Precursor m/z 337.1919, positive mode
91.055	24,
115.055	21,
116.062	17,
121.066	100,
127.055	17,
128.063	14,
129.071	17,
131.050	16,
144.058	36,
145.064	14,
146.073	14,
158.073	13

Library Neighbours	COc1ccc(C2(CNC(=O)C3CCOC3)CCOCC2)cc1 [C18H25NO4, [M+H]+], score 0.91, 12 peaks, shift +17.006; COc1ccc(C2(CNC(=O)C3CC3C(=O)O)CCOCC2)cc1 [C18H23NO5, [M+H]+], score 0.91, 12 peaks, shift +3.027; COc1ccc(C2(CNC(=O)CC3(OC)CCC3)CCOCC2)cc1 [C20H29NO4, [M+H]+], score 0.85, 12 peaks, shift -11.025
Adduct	[M+H]+
Neutral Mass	336.1838
Formula	C21H24N2O2
Smiles	COc1ccc(C2(CNCc3ccc(C#N)cc3)CCOCC2)cc1
Instrument	Bruker timsTOF Pro 2
Collision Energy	60 eV
Ccs	187.2
